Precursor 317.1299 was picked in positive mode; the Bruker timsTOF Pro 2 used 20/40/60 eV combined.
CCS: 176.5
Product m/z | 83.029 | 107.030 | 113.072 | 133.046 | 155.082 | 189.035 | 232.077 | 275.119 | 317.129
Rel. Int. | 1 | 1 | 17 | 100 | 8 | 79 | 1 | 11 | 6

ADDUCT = [M+H]+
CANDIDATE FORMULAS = C17H17FN2O3 (+1.0 ppm), C11H23Cl2FN4O (-2.1 ppm), C12H18ClFN6O (+3.7 ppm), C14H24ClF3S (-4.1 ppm), C12H20N4O4S (+6.6 ppm); 52 CHNOPSFCl formulas within 10 ppm
FORMULA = C17H17FN2O3
PRECURSOR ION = C17H18FN2O3+
FRAGMENTS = 275.119 C15H16FN2O2+; 189.035 C11H6FO2+; 133.046 C9H6F+; 113.072 C5H9N2O+
SMILES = CC(=O)N1CCN(C(=O)c2ccc(-c3ccc(F)cc3)o2)CC1
NAME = 1-{4-[5-(4-fluorophenyl)furan-2-carbonyl]piperazin-1-yl}ethan-1-one
